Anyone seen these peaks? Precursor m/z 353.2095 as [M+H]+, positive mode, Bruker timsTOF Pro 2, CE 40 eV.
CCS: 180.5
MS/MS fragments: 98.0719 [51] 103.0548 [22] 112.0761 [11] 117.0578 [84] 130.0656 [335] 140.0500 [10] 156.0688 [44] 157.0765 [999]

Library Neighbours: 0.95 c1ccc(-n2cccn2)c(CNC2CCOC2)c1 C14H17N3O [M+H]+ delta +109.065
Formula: C19H24N6O
Smiles: Cn1cnnc1CC1(O)CCCN(Cc2ccnn2-c2ccccc2)C1
